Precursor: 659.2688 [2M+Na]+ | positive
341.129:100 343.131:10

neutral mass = 318.1402
formula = C17H22N2O2S
rdbe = 8
instrument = Bruker timsTOF Pro 2
collision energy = 40 eV
ccs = 266.4
